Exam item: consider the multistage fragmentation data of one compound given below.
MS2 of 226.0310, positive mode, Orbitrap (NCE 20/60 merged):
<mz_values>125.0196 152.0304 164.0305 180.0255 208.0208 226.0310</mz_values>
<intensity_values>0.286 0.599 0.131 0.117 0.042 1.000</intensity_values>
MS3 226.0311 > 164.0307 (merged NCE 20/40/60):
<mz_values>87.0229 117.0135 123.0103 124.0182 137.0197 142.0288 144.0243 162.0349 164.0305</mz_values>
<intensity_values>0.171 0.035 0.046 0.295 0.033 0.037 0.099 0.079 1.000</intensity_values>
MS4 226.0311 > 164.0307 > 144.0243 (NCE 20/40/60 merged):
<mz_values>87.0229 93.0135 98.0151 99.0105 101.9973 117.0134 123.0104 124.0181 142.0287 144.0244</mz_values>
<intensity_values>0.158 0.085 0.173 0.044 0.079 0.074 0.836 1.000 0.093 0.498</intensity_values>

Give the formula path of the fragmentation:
C10H6F2NO3+ -(CH2O3)-> C9H4F2N+ -(FH)-> C9H3FN+
Question: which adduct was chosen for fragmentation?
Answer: [M+H]+
Question: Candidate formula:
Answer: C10H5F2NO3
Question: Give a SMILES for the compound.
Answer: O=C(O)c1c[nH]c2cc(F)c(F)cc2c1=O
Question: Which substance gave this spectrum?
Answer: 6,7-difluoro-4-oxo-1,4-dihydroquinoline-3-carboxylic acid
